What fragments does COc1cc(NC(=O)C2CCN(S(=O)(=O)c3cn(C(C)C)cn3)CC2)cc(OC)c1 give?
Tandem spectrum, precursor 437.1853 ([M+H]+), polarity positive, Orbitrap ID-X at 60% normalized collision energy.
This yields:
- s [>30%]: 191.0484 [C6H11N2O3S+], 202.0644 [C7H12N3O2S+]
- m [5-30%]: 67.0541 [C5H7+], 70.0650 [C4H8N+], 82.0650 [C5H8N+], 83.0728 [C5H9N+], 110.0599 [C6H8NO+], 141.0480, 149.0015, 157.0429 [C6H9N2OS+], 160.0174 [C4H6N3O2S+], 258.1039
